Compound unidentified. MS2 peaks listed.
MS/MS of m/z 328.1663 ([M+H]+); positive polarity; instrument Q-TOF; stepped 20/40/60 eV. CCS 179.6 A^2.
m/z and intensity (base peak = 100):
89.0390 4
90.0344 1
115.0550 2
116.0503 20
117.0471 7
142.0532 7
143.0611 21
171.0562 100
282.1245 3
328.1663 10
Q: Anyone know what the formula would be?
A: C18H21N3O3
Q: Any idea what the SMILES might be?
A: CCOC(=O)C1CCCN(C(=O)c2ccc(-n3cccn3)cc2)C1
